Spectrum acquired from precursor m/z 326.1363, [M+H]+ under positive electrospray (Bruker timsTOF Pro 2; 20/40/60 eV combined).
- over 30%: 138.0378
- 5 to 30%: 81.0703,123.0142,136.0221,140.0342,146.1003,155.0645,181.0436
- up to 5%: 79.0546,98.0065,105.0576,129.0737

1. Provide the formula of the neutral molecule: C15H23N3OS2
2. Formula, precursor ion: C15H24N3OS2+
3. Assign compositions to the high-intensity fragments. 181.0436 C8H9N2OS+; 155.0645 C7H11N2S+; 146.1003 C7H16NS+; 138.0378 C7H8NS+; 136.0221 C7H6NS+; 123.0142 C6H5NS+; 98.0065 C4H4NS+; 81.0703 C6H9+
4. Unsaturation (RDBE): 6
5. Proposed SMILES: CSC1CCCCC1NC(=O)NC(c1nccs1)C1CC1
